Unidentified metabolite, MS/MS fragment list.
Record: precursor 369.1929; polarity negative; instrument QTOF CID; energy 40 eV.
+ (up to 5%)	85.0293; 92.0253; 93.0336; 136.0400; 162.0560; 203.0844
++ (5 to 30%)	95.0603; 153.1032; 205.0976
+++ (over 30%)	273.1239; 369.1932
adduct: [M-H]-
formula: C20H26N4O3
name: 3-(3,5-dimethyl-1H-pyrazol-1-yl)-1-[4-(4-hydroxybenzoyl)piperazin-1-yl]butan-1-one
smiles: Cc1cc(C)n(C(C)CC(=O)N2CCN(C(=O)c3ccc(O)cc3)CC2)n1
